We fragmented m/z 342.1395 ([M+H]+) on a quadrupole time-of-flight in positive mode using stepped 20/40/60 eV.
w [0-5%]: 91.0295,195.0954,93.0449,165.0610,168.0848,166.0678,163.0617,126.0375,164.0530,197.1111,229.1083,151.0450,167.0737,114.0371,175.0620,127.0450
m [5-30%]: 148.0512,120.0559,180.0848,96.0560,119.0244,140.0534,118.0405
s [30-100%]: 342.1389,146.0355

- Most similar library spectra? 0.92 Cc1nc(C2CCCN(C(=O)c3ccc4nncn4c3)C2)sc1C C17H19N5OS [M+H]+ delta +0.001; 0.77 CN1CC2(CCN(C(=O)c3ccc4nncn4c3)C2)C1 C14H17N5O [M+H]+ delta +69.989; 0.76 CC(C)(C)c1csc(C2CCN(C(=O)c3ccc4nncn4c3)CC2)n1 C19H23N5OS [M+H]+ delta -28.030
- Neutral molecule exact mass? 341.1310
- Proposed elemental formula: C17H19N5OS
- Write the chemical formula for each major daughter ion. 148.0512 C7H6N3O+, 146.0355 C7H4N3O+, 120.0559 C6H6N3+
- Inferred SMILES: CCc1csc(C2CCCN(C(=O)c3ccc4nncn4c3)C2)n1
